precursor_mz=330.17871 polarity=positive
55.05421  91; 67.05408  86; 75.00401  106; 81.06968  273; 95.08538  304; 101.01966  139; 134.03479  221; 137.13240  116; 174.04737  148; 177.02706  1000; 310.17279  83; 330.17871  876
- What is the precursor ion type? [M+H]+
- what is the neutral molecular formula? C16H22F3N3O
- Key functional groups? amide; pyrrolidine; pyrazole; trifluoromethyl
- Give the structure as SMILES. Cn1ncc(C(=O)N2CC3(C)CC2CC(C)(C)C3)c1C(F)(F)F
- Instrument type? Orbitrap ID-X, MSn scans merged into one pseudo-MS2
- Which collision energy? merged NCE 20/40/45/60
